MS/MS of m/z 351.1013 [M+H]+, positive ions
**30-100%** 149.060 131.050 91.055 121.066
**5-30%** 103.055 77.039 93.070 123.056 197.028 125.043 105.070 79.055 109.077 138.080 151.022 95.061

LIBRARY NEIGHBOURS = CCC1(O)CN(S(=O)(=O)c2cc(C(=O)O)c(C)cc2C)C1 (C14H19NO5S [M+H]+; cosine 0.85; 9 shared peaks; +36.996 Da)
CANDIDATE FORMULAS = C16H18N2O5S (+1.1 ppm), C16H16ClFN4O2 (-1.6 ppm), C17H11FN6O2 (+3.6 ppm), C21H15FO4 (-4.0 ppm), C20H10N6O (+6.9 ppm); 115 CHNOPSFCl formulas within 10 ppm
FORMULA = C16H18N2O5S
PRECURSOR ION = C16H19N2O5S+
FRAGMENTS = 149.060 C9H9O2+; 131.050 C9H7O+; 121.066 C8H9O+; 103.055 C8H7+; 91.055 C7H7+
DIAGNOSTIC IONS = 77.039 = phenyl
SMILES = Cc1cc(C)c(S(=O)(=O)Nc2c(C)noc2C2CC2)cc1C(=O)O
INSTRUMENT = Bruker timsTOF Pro 2
COLLISION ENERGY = 40 eV
CCS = 176.7
